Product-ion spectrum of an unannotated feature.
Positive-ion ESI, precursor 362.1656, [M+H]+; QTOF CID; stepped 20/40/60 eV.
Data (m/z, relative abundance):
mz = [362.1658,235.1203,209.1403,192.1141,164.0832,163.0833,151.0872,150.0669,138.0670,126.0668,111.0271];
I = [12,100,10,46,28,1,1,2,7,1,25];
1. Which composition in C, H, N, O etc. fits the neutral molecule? C17H23N5O2S
2. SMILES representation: Cc1cscc1CNC(=O)NC1CCCN(c2nccn(C)c2=O)C1
